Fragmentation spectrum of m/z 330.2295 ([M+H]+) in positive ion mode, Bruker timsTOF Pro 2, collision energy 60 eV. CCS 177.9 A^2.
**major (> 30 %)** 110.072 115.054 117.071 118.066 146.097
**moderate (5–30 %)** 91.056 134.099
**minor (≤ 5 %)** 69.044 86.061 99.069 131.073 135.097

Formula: C18H27N5O
Smiles: Cc1nnc(CN(C)CC2OCCN(C)C2c2ccccc2)n1C
